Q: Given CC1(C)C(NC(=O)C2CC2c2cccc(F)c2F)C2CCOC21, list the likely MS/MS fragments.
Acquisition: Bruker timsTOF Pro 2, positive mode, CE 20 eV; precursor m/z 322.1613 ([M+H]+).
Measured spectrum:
large [>30%]: m/z 181.0464 [C10H7F2O+]; 322.1616 [C18H22F2NO2+]
medium [5-30%]: m/z 125.0967 [C8H13O+]; 142.1231 [C8H16NO+]
small [<5%]: m/z 153.0520 [C9H7F2+]; 198.0732 [C10H10F2NO+]
CCS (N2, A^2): 173.1
